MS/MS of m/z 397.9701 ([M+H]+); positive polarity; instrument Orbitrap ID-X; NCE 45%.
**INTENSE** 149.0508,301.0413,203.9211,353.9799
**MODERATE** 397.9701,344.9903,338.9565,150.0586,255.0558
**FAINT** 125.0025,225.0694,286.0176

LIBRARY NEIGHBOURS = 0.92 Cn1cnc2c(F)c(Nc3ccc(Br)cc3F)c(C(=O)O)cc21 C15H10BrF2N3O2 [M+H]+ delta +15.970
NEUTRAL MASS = 396.9629
FORMULA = C15H10BrClFN3O2
CLASS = Benzoic acids and derivatives
GROUPS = carboxylic acid; aniline nitrogen; benzene ring; imidazole; aryl fluoride; aryl chloride; aryl bromide
SMILES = Cn1cnc2c(F)c(Nc3ccc(Br)cc3Cl)c(C(=O)O)cc21
